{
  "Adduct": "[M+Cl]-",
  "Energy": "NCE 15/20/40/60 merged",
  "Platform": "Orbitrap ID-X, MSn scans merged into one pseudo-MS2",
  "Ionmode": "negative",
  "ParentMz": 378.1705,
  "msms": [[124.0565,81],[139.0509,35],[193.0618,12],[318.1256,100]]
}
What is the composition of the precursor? C18H25ClN5O2-
Which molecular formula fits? C18H25N5O2
What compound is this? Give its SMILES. Cc1nc(NCCNC(=O)C(C)Oc2ccccc2)cc(N(C)C)n1
